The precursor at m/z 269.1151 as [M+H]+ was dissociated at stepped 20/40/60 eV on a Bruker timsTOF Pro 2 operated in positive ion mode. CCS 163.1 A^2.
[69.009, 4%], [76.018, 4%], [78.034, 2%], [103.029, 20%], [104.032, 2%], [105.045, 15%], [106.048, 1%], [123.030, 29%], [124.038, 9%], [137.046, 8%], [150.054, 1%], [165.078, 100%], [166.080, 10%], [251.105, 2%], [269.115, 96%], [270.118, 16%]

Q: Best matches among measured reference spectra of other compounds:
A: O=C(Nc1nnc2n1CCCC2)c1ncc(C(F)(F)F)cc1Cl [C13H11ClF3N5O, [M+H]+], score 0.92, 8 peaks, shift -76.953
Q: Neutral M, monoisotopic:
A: 268.1073
Q: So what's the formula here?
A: C13H12N6O
Q: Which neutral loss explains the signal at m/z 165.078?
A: C6H4N2
Q: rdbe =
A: 11
Q: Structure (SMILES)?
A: N#Cc1ccc(C(=O)Nc2nnc3n2CCCC3)nc1
